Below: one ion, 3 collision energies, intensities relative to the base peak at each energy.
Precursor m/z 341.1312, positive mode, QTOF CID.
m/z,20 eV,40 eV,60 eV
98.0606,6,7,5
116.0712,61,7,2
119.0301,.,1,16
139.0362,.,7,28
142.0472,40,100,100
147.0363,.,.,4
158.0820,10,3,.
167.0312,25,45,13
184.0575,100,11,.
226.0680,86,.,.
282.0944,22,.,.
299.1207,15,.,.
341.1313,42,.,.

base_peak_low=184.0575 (C9H8F2NO+); base_peak_high=142.0472 (C7H6F2N+)
ADDUCT	[M+H]+
FRAGMENTS	299.1207 C14H17F2N2O3+, 282.0944 C14H14F2NO3+, 226.0680 C11H10F2NO2+, 184.0575 C9H8F2NO+, 167.0312 C9H5F2O+, 142.0472 C7H6F2N+, 139.0362 C8H5F2+, 116.0712 C5H10NO2+
FORMULA	C16H18F2N2O4
SMILES	CC(=O)NC(CC(=O)N1CCC(C(=O)O)C1)c1c(F)cccc1F
